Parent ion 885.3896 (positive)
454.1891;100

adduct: [2M+Na]+
formula: C21H29N5O3S
rdbe: 10
instrument: Bruker timsTOF Pro 2
collision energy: 40 eV
ccs: 288.4
